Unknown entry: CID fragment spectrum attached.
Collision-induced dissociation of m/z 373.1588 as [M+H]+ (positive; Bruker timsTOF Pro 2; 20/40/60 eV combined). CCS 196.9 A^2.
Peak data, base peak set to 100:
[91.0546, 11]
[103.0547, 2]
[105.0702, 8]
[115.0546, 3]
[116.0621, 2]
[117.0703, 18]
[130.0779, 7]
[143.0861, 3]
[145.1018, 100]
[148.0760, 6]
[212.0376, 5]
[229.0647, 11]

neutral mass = 372.1508
precursor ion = C20H25N2O3S+
diagnostic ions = 91.0546 = benzyl/tropylium
formula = C20H24N2O3S
rdbe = 10
smiles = Cc1cc(S(N)(=O)=O)cc(C(=O)NC2CC(C)(C)c3ccccc32)c1C
